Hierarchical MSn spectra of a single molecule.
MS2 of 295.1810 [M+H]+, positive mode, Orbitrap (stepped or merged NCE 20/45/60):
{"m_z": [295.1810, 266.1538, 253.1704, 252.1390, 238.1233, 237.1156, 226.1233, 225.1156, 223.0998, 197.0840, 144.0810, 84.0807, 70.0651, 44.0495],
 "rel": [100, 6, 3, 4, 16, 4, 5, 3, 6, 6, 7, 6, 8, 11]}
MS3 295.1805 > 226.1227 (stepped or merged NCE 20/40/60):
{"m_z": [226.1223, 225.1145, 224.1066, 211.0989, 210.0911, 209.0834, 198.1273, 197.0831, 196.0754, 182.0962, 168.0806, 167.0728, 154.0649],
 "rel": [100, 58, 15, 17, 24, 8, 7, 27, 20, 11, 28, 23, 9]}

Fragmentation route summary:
C19H23N2O+ -(C4H7N)-> C15H16NO+
Question: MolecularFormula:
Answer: C19H22N2O
Question: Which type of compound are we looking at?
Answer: Eburnan-type alkaloids
Question: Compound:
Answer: eburnamonine
Question: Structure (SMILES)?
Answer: n12c3c(c4ccccc41)CCN1CCCC(CC)(CC2=O)C31
Question: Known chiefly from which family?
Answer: Apocynaceae
